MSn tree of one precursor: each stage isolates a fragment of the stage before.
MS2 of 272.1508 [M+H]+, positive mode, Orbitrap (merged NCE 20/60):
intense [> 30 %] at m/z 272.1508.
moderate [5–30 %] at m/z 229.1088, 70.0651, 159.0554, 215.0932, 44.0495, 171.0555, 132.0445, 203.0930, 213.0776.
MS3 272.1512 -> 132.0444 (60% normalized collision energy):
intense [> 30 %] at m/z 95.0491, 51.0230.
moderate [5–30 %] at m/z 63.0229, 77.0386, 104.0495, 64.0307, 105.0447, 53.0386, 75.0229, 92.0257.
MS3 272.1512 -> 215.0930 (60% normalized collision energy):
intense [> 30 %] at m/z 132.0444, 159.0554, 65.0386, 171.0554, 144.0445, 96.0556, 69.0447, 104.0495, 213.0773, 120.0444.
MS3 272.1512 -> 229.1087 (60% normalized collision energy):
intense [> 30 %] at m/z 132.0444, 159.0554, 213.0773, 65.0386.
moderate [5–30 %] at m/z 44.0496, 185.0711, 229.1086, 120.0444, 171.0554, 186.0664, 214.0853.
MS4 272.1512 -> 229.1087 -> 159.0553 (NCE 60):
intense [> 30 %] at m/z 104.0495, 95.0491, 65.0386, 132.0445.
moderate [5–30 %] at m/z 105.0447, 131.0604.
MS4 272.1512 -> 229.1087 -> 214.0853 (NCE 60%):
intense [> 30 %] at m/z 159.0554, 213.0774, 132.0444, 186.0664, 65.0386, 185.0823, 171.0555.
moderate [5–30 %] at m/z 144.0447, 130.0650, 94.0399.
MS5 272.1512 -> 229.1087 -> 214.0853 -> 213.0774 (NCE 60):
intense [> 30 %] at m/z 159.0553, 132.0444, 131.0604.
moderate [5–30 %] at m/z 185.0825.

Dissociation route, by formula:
C14H18N5O+ -(C3H7N)-> C11H11N4O+
C14H18N5O+ -(C2H5N)-> C12H13N4O+ -(CH3)-> C11H10N4O+ -(H)-> C11H9N4O+
Q: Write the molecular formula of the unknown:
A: C14H17N5O
Q: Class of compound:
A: Diazines / Pyridazines and derivatives
Q: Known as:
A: SMARCA-BD ligand 1 for Protac
Q: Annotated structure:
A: Nc1nnc(-c2ccccc2O)cc1N1CCNCC1
